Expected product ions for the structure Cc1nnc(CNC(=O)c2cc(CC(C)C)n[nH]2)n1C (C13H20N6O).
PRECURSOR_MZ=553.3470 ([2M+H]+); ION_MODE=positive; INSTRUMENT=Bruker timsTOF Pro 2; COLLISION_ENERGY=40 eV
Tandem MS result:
MZ	77.0163	277.1801
rel_int	5	100
Ion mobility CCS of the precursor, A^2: 284.5
